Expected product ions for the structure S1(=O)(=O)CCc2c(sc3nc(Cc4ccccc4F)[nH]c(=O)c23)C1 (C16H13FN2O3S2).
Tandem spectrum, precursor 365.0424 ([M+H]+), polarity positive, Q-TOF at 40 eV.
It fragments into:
mass	Rel. Int.	annotation
104.0500	8
109.0457	13	C7H6F+
136.0221	4
138.0375	8
162.0376	4
163.0336	7
164.0165	4
165.0245	6
166.0330	27
178.0331	27
205.0439	100
281.0744	14	C16H13N2OS+
299.0655	13	C16H12FN2OS+
300.0717	7
301.0809	67	C16H14FN2OS+
365.0431	9	C16H14FN2O3S2+
Collision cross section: 183.3
